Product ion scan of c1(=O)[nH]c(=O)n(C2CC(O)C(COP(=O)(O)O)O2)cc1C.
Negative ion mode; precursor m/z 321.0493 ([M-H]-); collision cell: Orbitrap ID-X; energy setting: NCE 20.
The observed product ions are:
mz,intensity,formula
321.048,100,C10H14N2O8P-
195.005,66,
78.958,38,O3P-
125.035,18,C5H5N2O2-
253.050,12,
176.995,11,
96.969,4,H2O4P-
